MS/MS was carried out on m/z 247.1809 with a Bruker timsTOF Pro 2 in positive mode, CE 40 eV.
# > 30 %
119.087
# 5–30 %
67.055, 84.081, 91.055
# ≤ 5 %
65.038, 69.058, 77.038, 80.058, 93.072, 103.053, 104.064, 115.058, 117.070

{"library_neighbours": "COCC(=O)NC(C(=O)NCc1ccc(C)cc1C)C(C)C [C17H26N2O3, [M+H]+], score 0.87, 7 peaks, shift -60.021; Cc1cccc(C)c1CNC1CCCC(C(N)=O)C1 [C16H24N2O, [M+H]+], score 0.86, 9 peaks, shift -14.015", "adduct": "[M+H]+", "neutral_mass": "246.1732", "candidate_formulas": "C15H22N2O (+1.7 ppm), C12H23FN2O2 (-3.0 ppm), C13H27O2P (-5.1 ppm); 5 CHNOPSFCl formulas within 10 ppm", "formula": "C15H22N2O", "fragments": "119.087 C9H11+; 91.055 C7H7+; 84.081 C5H10N+; 77.038 C6H5+; 67.055 C5H7+", "diagnostic_ions": "91.055 = benzyl/tropylium, 77.038 = phenyl", "smiles": "Cc1ccc(C)c(CC(=O)NCC(N)C2CC2)c1"}
